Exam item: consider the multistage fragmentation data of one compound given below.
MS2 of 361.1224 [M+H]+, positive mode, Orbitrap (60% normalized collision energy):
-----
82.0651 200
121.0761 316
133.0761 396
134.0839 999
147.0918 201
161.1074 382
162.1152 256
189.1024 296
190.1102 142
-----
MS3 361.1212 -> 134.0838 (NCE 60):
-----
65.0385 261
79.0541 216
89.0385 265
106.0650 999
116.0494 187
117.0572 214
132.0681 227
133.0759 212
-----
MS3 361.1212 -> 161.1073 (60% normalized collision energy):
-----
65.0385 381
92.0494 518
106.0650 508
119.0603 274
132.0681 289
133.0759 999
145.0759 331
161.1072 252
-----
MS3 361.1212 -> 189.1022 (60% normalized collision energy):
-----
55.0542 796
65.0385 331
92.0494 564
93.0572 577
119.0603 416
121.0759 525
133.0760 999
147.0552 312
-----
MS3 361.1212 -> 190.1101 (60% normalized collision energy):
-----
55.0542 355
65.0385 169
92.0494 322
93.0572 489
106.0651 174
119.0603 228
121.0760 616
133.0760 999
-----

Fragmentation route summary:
C18H21N2O4S+ -(C10H11O4S)-> C8H10N2+
C18H21N2O4S+ -(C8H8O4S)-> C10H13N2+
C18H21N2O4S+ -(C7H8O3S)-> C11H13N2O+
C18H21N2O4S+ -(C7H7O3S)-> C11H14N2O+
formula	C18H20N2O4S
smiles	c1cc(S(=O)(=O)Nc2cccc(N3CCCCC3=O)c2)ccc1OC
